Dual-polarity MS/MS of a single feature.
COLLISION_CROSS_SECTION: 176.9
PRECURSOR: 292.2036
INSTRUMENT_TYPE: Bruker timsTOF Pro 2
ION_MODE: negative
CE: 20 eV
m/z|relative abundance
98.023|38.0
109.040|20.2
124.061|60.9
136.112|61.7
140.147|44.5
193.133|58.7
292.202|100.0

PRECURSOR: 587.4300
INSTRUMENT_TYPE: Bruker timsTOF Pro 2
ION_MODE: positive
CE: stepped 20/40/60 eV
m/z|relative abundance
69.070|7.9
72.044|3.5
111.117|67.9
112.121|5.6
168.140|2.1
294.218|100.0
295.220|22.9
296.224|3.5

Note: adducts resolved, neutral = 293.2109 from 292.2036 as [M-H]-, 293.2114 from 587.4300 as [2M+H]+.
Formula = C16H27N3O2
Fragments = from the [M-H]- precursor, 136.112 C9H14N-; 109.040 C5H5N2O-
Smiles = CCc1noc(C)c1NC(=O)N(C)C(C)C1CCCCC1
